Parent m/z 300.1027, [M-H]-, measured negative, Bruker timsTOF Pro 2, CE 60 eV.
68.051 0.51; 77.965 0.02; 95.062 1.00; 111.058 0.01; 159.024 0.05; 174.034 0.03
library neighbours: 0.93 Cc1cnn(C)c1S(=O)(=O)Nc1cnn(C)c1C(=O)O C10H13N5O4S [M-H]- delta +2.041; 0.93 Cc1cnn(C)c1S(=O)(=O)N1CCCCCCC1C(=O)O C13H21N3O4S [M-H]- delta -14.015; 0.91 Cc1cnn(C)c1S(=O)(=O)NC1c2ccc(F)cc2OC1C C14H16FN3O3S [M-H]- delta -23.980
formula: C12H19N3O4S
fragments: 159.024 C5H7N2O2S-, 95.062 C5H7N2-, 68.051 C4H6N-
groups: carboxylic acid, sulfonamide, piperidine, pyrazole
smiles: Cc1cnn(C)c1S(=O)(=O)N1CCCC(C)C1C(=O)O
